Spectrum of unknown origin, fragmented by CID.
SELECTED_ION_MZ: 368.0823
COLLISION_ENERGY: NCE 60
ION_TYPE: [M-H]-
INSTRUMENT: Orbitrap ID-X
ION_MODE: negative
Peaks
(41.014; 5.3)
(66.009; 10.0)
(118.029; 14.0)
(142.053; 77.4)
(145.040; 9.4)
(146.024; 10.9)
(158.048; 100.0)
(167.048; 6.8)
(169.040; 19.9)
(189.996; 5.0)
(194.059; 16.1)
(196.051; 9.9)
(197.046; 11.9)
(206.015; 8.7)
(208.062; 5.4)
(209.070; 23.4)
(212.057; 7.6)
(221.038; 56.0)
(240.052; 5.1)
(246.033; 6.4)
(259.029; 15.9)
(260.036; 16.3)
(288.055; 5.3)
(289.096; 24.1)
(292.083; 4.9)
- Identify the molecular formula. C17H15N5O3S
- Structure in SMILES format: c1(-c2ccc(S(C)(=O)=O)cc2)cnc(NCc2ccco2)n2cnnc12
